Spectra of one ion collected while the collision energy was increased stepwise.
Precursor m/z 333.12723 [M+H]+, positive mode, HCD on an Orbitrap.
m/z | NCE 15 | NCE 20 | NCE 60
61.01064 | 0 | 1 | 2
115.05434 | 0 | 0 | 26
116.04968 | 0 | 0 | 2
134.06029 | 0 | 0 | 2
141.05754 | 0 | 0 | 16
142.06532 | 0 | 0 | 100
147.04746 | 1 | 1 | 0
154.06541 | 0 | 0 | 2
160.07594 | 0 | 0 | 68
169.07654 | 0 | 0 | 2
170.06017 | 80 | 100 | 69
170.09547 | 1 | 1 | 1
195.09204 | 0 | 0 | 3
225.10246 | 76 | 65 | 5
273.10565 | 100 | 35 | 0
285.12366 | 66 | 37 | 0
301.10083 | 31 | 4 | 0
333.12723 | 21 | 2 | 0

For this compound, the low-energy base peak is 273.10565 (C15H17N2OS+) and the high-energy base peak is 142.06532 (C10H8N+).
Assign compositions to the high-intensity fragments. 301.10083 C16H17N2O2S+; 285.12366 C16H17N2O3+; 273.10565 C15H17N2OS+; 225.10246 C14H13N2O+; 170.06017 C11H8NO+; 160.07594 C10H10NO+; 142.06532 C10H8N+. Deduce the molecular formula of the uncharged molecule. C17H20N2O3S. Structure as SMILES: c1cc(C(=O)NC(CCSC)C(=O)OC)cc(-n2cccc2)c1.
